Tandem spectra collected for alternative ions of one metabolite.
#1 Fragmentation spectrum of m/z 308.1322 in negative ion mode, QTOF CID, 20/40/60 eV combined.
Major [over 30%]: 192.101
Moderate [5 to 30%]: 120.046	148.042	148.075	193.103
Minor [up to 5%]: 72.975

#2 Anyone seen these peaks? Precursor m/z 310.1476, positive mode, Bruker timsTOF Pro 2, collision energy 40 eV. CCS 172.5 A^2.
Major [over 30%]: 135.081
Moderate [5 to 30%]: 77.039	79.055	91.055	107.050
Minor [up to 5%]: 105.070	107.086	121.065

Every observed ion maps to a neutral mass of 309.1395 from 308.1322 as [M-H]-, 309.1403 from 310.1476 as [M+H]+.
formula: C16H23NO3S
fragments: from the [M-H]- precursor, 192.101 C11H14NO2-, 148.075 C9H10NO-, 148.042 C8H6NO2-, 120.046 C7H6NO-, 72.975 C2HOS-
smiles: O=C(CS(=O)C1CCCC1)NCc1cccc(OCC)c1
